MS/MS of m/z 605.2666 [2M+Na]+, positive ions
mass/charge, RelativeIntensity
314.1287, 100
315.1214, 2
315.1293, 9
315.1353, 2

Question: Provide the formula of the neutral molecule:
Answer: C15H18FN3O2
Question: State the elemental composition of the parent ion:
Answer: C30H36F2N6NaO4+
Question: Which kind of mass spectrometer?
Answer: Bruker timsTOF Pro 2
Question: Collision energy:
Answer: 20 eV
Question: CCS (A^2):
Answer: 230.3
